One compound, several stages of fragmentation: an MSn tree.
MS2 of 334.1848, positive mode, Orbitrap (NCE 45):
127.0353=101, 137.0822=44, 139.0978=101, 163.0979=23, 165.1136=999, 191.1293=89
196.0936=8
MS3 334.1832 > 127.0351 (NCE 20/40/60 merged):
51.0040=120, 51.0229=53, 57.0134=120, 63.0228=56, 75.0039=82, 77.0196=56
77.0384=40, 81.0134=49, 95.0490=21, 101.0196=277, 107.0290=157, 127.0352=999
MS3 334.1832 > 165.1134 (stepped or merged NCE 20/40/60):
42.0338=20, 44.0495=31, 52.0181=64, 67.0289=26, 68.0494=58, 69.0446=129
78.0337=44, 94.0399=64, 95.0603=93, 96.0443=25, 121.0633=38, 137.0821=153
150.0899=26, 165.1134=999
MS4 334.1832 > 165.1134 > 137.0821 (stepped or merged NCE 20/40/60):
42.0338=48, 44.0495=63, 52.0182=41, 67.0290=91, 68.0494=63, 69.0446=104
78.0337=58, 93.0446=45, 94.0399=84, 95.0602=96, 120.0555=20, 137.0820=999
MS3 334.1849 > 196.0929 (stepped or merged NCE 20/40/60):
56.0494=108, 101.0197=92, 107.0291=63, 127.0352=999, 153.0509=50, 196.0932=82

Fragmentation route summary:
C17H22F2N5+ -(C10H17N5)-> C7H5F2+
C17H22F2N5+ -(C9H9F2N)-> C8H13N4+ -(C2H4)-> C6H9N4+
C17H22F2N5+ -(C6H10N4)-> C11H12F2N+
1. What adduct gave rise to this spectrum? [M+H]+
2. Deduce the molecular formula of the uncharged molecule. C17H21F2N5
3. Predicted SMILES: CCNc1ccnc(N2CCN(Cc3ccc(F)c(F)c3)CC2)n1
